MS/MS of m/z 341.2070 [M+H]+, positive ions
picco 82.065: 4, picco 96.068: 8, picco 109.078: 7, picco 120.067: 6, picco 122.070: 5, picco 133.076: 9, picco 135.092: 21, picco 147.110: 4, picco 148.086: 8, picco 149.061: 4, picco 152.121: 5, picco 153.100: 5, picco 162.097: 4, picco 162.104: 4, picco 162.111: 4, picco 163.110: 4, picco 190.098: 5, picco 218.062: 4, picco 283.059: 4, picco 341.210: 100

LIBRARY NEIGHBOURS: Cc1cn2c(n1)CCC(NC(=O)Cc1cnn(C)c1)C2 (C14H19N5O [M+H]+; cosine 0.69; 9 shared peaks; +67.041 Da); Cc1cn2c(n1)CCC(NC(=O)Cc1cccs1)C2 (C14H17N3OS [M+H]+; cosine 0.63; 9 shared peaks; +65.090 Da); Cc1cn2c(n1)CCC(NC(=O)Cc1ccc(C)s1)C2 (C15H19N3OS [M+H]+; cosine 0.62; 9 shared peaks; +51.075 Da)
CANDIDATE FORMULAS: C17H28N2O5 (-0.3 ppm), C13H24F4N6 (-0.4 ppm), C20H33ClS (+1.7 ppm), C18H24N6O (-4.2 ppm), C15H27F3N2O3 (+6.9 ppm); 33 CHNOPSFCl formulas within 10 ppm
FORMULA: C18H24N6O
PRECURSOR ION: C18H25N6O+
FRAGMENTS: 148.086 C8H10N3+; 135.092 C8H11N2+; 133.076 C8H9N2+
SMILES: Cc1cn2c(n1)CCC(NC(=O)C1CCCN(c3ncccn3)C1)C2
INSTRUMENT: Bruker timsTOF Pro 2
COLLISION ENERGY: stepped 20/40/60 eV
CCS: 178.6
